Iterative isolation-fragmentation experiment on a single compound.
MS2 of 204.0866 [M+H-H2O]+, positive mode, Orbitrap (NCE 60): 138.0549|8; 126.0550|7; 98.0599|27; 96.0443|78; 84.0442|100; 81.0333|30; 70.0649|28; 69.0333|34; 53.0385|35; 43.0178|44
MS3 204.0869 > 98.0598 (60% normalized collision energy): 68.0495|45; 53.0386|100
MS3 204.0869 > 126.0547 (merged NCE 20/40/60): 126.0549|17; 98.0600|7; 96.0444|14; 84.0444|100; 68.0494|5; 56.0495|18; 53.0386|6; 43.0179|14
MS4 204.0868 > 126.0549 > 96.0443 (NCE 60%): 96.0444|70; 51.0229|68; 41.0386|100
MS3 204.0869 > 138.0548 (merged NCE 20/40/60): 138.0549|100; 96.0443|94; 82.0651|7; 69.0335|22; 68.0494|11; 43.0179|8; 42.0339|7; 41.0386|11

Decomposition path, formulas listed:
C8H14NO5+ -(C3H6O4)-> C5H8NO+
C8H14NO5+ -(C2H6O3)-> C6H8NO2+ -(CH2O)-> C5H6NO+
C8H14NO5+ -(CH6O3)-> C7H8NO2+
{"formula": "C8H15NO6", "smiles": "CC(=O)NC1C(O)OC(CO)C(O)C1O", "reported_from": "Homo sapiens, Escherichia coli, Caenorhabditis elegans"}
